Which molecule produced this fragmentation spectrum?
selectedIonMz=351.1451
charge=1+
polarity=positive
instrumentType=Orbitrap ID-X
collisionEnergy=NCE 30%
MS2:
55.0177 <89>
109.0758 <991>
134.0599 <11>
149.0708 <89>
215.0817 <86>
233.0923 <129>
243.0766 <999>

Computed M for [M+H]+: 351.1451 - 1.0073 = 350.1378
With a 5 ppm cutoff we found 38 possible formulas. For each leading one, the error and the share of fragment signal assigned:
C19H18N4O3 -0.2 ppm, 100%
C10H20FN8O3P -0.5 ppm, 100%
C16H19FN4O4 -3.5 ppm, 100%
C17H23N2O4P -4.9 ppm, 100%
Tied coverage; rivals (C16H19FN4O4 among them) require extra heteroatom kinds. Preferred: C19H18N4O3, -0.2 ppm, RDBE 13.
Key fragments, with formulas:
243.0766 C13H11N2O3+, loss of C6H8N2
215.0817 C12H11N2O2+, loss of C7H8N2O
149.0708 C8H9N2O+, loss of C11H10N2O2
109.0758 C6H9N2+, loss of C13H10N2O3
Product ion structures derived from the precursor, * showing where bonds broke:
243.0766 *C(=O)Cn1cnc(-c2ccc(OC)cc2)cc1=O
215.0817 *Cn1cnc(-c2ccc(OC)cc2)cc1=O
149.0708 *CC(=O)Nc1cccc(C)n1
109.0758 *Nc1cccc(C)n1
Hence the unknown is COc1ccc(-c2cc(=O)n(CC(=O)Nc3cccc(C)n3)cn2)cc1, corresponding to C19H18N4O3.
